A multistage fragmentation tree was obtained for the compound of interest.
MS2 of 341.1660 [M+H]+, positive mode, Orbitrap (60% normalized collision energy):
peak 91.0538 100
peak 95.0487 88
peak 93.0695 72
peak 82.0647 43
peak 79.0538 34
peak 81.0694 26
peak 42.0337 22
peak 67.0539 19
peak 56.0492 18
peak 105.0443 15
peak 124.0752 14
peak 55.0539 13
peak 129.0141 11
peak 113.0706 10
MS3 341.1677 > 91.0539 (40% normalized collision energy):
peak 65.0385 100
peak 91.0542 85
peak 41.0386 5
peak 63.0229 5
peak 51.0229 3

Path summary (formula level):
C17H23F2N2O3+ -(C10H16F2N2O3)-> C7H7+
{"formula": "C17H22F2N2O3", "smiles": "CC(COc1ccc(F)cc1F)NC(=O)N1CCC2(CCO2)CC1", "name": "N-[1-(2,4-difluorophenoxy)propan-2-yl]-1-oxa-7-azaspiro[3.5]nonane-7-carboxamide"}
